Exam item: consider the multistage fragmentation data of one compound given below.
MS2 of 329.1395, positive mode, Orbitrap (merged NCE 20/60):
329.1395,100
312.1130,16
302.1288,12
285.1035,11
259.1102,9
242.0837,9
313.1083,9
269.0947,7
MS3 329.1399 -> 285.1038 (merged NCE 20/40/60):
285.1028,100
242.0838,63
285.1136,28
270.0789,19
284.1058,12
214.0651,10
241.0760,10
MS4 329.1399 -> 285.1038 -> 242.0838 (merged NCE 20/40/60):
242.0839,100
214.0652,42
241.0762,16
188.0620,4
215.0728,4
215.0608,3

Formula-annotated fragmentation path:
C20H17N4O+ -(CH4N2)-> C19H13N2O+ -(C2H3O)-> C17H10N2+
1. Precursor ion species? [M+H]+
2. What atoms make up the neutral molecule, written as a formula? C20H16N4O
3. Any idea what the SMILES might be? COc1cccc(-c2cc(-c3ccccc3)nc3ncnc(N)c23)c1
